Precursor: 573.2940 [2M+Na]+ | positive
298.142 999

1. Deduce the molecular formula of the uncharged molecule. C16H21NO3
2. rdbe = 7
3. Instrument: Bruker timsTOF Pro 2
4. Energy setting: 60 eV
5. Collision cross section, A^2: 245.5
